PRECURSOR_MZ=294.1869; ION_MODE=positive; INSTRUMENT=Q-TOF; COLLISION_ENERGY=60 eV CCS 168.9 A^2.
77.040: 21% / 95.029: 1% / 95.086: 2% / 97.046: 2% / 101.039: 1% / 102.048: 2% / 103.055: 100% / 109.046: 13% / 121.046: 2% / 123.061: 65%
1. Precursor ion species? [M+H]+
2. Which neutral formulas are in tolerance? C10H24FN7S (-0.6 ppm), C17H24FNO2 (+1.8 ppm), C17H27NOS (-5.8 ppm); 10 CHNOPSFCl formulas within 10 ppm
3. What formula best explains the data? C17H24FNO2
4. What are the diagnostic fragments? 109.046 = fluorobenzyl
5. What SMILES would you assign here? c1cc(F)ccc1C(C)CC(=O)NCC1CC(C)OC1C
